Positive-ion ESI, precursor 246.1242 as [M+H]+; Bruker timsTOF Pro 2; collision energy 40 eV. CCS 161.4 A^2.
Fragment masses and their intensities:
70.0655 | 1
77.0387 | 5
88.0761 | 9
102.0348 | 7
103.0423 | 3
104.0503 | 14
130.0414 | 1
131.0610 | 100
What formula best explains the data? C13H15N3O2. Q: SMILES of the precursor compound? N#Cc1cccc(NCC(=O)N2CCOCC2)c1.
